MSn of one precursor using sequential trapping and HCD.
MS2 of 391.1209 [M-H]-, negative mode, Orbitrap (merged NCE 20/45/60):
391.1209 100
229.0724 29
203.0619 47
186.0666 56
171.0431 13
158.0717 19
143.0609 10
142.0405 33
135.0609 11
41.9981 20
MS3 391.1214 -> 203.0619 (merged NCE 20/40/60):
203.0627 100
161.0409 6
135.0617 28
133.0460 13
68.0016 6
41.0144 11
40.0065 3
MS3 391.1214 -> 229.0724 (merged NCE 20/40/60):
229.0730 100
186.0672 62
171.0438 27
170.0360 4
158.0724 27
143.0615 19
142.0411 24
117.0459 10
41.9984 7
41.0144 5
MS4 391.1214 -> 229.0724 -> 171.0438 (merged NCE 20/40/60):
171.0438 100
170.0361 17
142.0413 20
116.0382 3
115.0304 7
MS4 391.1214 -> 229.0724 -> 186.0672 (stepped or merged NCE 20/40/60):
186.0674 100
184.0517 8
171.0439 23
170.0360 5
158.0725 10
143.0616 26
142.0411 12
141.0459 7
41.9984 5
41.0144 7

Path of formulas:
C21H16FN4O3- -(C7H9FN2O3)-> C14H7N2-
C21H16FN4O3- -(C10H7FO)-> C11H9N4O2- -(CHNO)-> C10H8N3O-
{"formula": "C21H17FN4O3", "smiles": "CC1(c2cccc(-c3noc(C4CC4c4ccc(F)cc4)n3)c2)NC(=O)NC1=O"}
